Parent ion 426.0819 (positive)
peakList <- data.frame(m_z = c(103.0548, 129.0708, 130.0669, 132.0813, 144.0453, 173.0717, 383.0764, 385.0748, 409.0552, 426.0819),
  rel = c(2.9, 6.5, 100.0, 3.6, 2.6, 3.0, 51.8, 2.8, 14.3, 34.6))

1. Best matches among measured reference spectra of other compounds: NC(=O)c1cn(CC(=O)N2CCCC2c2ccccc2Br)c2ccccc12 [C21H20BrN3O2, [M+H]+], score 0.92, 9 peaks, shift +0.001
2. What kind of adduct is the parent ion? [M+H]+
3. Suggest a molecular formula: C21H20BrN3O2
4. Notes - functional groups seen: amide, benzene ring, indole, pyrrolidine, aryl bromide
5. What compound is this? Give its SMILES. NC(=O)c1cn(CC(=O)N2CCCC2c2cccc(Br)c2)c2ccccc12
6. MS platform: Bruker timsTOF Pro 2
7. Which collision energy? 20/40/60 eV combined
8. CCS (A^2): 189.8
